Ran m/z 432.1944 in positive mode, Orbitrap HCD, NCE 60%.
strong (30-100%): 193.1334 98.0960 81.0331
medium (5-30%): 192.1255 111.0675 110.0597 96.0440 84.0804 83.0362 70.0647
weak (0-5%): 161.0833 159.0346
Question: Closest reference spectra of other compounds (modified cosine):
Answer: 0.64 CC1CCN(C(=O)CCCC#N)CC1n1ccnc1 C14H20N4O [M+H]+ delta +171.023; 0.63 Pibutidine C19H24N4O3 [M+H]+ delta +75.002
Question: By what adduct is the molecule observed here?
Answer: [M+H]+
Question: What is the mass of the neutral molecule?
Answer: 431.1879
Question: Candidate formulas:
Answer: C22H29N3O4S (-1.7 ppm), C15H26FN9O3S (+1.8 ppm), C16H28F3N3O7 (-1.9 ppm), C15H34N3O7PS (+3.7 ppm); 70 CHNOPSFCl formulas within 5 ppm
Question: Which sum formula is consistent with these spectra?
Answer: C22H29N3O4S
Question: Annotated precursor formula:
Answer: C22H30N3O4S+
Question: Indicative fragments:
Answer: 84.0804 = tetrahydropyridinium (piperidine type)
Question: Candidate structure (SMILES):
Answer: O=C(C[S+]([O-])Cc1ccco1)NCC=CCOc1cc(CN2CCCCC2)ccn1
Question: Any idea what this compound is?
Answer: lafutidine
